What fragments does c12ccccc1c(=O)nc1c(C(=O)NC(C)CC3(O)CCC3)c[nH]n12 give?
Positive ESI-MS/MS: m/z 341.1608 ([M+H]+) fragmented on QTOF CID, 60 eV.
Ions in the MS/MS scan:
102.0343: 10
114.0343: 2
129.0453: 6
130.0304: 41
145.0406: 7
156.0569: 4
157.0409: 15
169.0408: 3
184.0514: 35
212.0461: 100
